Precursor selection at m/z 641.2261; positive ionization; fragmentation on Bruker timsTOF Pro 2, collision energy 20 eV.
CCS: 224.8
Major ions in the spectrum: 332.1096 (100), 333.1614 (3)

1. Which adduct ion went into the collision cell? [2M+Na]+
2. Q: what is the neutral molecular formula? C13H18F3NO4
